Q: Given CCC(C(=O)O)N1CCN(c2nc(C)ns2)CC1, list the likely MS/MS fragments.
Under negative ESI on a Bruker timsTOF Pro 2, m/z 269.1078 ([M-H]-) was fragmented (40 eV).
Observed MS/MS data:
71.991  5 / 84.081  18 "C5H10N-" / 110.072  2 / 124.088  27 / 152.120  100 / 197.086  6 "C8H13N4S-"
